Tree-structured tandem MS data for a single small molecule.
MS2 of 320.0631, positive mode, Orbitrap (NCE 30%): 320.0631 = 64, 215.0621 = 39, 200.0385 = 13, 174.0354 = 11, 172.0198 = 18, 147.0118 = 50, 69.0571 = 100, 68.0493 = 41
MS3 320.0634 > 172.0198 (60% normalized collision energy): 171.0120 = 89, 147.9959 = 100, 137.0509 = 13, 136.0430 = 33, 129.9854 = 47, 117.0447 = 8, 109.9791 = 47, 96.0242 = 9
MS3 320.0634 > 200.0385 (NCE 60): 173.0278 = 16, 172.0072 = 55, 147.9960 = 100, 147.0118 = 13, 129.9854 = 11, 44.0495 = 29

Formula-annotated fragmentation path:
C12H16ClFN3O2S+ -(C4H8O2S)-> C8H8ClFN3+
1. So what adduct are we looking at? [M+H]+
2. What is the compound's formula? C12H15ClFN3O2S
3. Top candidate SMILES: O=S(=O)(C1CC1)N1CCN(c2ncc(Cl)cc2F)CC1
